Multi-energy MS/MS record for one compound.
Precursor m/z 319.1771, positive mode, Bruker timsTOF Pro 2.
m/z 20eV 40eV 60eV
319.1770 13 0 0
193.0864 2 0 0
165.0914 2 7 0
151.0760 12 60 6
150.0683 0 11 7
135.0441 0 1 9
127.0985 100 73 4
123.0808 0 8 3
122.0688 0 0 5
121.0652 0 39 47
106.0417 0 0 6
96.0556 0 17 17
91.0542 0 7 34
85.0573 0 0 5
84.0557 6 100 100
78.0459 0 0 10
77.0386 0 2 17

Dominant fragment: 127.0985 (C5H11N4+) at low energy, 84.0557 (C3H6N3+) at high energy.
adduct	[M+H]+
fragments	151.0760 C9H11O2+; 127.0985 C5H11N4+; 121.0652 C8H9O+; 96.0556 C4H6N3+; 91.0542 C7H7+; 84.0557 C3H6N3+; 77.0386 C6H5+
formula	C16H22N4O3
name	3-(2,5-dimethoxyphenyl)-N-methyl-N-[(3-methyl-1H-1,2,4-triazol-5-yl)methyl]propanamide
smiles	COc1ccc(OC)c(CCC(=O)N(C)Cc2nc(C)n[nH]2)c1
